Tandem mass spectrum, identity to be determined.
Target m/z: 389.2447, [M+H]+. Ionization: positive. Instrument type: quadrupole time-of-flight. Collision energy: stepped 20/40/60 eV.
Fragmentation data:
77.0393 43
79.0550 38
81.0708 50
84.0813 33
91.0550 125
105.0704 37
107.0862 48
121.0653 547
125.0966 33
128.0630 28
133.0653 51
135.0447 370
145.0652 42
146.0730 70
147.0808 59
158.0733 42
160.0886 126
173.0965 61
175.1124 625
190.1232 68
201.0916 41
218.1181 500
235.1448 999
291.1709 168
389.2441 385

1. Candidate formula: C22H32N2O4
2. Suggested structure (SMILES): COc1cccc(C2CC(C)CN2C(=O)NC2CCOC3(CCOCC3)C2)c1
3. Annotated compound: N-{1,9-dioxaspiro[5.5]undecan-4-yl}-2-(3-methoxyphenyl)-4-methylpyrrolidine-1-carboxamide
